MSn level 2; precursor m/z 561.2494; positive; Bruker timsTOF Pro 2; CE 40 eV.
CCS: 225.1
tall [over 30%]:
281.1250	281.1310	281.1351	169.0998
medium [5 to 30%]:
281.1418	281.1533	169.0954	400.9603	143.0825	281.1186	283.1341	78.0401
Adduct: [2M+H]+
Formula: C14H17FN2O3
Smiles: CCN1CCN(CCOc2ccc(F)cc2)C(=O)C1=O
Name: 1-ethyl-4-[2-(4-fluorophenoxy)ethyl]piperazine-2,3-dione
